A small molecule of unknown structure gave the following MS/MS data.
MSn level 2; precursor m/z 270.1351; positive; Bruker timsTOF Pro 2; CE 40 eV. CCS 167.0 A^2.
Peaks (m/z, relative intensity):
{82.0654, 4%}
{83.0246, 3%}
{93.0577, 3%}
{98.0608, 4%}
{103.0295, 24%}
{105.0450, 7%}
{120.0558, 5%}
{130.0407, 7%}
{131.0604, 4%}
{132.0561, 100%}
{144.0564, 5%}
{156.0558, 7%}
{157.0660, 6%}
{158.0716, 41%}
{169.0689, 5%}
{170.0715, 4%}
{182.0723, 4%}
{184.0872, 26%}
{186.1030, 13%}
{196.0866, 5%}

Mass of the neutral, [M+H]+ basis: 270.1351 - 1.0073 = 269.1278 Da
Exam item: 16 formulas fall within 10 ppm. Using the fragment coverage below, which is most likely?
C14H15N5O +0.6 ppm, 98%
C11H16FN5O2 -3.6 ppm, 66%
C12H20N3O2P -5.5 ppm, 57%
Best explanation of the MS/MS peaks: C14H15N5O (+0.6 ppm, RDBE 10).
Product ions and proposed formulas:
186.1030 C11H12N3+, loss of C3H4N2O
184.0872 C11H10N3+, loss of C3H6N2O
158.0716 C9H8N3+, loss of C5H8N2O
132.0561 C7H6N3+, loss of C7H10N2O
103.0295 C6H3N2+, loss of C8H13N3O
Annotation: Cc1noc(C2CCN(c3ccc(C#N)cn3)CC2)n1, C14H15N5O
